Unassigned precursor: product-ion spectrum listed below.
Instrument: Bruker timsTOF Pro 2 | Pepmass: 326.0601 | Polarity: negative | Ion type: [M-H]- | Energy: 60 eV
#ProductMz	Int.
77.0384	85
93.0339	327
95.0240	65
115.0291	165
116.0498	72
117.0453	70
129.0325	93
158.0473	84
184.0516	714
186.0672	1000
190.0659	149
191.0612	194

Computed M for [M-H]-: 326.0601 + 1.0073 = 327.0674
77 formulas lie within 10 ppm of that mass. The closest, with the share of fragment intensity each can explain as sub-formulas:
C16H13N3O3S -1.2 ppm, 100%
C14H7F2N7O -2.0 ppm, 100%
C9H7F6N7 +2.0 ppm, 100%
Although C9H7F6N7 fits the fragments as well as C16H13N3O3S does, the formula is C16H13N3O3S (-1.2 ppm, RDBE 12).
How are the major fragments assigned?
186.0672 C10H8N3O-, loss of C6H4O2S
184.0516 C10H6N3O-, loss of C6H6O2S
95.0240 C4H3N2O-, loss of C12H9NO2S
77.0384 C6H5-, loss of C10H7N3O3S
Substructure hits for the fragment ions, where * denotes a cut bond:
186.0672 *Nc1cccc(-c2ccc(=O)[nH]n2)c1
184.0516 *Nc1cccc(-c2ccc(=O)[nH]n2)c1
95.0240 *c1ccc(=O)[nH]n1
77.0384 *c1ccccc1
Conclusion: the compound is O=c1ccc(-c2cccc(NS(=O)(=O)c3ccccc3)c2)n[nH]1, formula C16H13N3O3S.
